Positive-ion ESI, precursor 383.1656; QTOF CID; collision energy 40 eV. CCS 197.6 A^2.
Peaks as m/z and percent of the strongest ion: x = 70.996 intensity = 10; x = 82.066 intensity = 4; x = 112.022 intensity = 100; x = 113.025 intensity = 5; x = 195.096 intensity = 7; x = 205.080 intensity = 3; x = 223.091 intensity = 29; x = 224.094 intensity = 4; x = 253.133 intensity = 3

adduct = [M+H]+
neutral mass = 382.1576
candidate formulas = C13H21F3N6O4 (+1.8 ppm), C19H22N6OS (+1.9 ppm), C21H23ClN4O (+6.0 ppm); 99 CHNOPSFCl formulas within 10 ppm
formula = C19H22N6OS
smiles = Cc1nc(CN2CCC(C(=O)Nc3ccc(-n4nccn4)cc3)CC2)cs1
